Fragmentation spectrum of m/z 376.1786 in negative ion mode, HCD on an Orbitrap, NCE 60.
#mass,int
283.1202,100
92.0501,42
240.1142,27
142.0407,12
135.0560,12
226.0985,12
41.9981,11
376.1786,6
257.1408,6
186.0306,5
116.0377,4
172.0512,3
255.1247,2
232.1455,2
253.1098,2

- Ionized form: [M-H]-
- Neutral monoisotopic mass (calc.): 377.1852
- Ion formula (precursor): C21H22N5O2-
- Exercise: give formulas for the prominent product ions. 240.1142 C14H14N3O-, 226.0985 C13H12N3O-, 142.0407 C8H4N3-, 135.0560 C7H7N2O-, 92.0501 C6H6N-
- The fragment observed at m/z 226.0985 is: C13H12N3O-
- What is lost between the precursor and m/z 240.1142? C7H8N2O
- What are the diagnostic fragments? 41.9981 = cyanate
- Give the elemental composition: C21H23N5O2
- DBE: 13
- Present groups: amide; benzene ring; piperidine; imidazole
- Any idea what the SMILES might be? O=C(c1ccc2nc[nH]c2c1)N1CCC(Cn2nc3c(cc2=O)CCC3)CC1
